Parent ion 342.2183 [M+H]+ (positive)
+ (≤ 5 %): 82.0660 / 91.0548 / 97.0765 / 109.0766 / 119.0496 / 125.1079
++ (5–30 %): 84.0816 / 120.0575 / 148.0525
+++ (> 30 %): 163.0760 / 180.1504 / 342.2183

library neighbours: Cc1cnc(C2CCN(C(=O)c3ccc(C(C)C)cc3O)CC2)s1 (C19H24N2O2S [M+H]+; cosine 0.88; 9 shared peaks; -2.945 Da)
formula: C20H27N3O2
fragments: 180.1504 C10H18N3+; 163.0760 C10H11O2+; 119.0496 C8H7O+; 97.0765 C5H9N2+; 91.0548 C7H7+; 84.0816 C5H10N+
rdbe: 9
groups: amide; phenol; benzene ring; piperidine; pyrazole
smiles: CCn1cc(C2CCN(C(=O)c3ccc(C(C)C)cc3O)CC2)cn1
name: 2-[4-(1-ethyl-1H-pyrazol-4-yl)piperidine-1-carbonyl]-5-(propan-2-yl)phenol
instrument: Bruker timsTOF Pro 2
collision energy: stepped 20/40/60 eV
ccs: 188.8
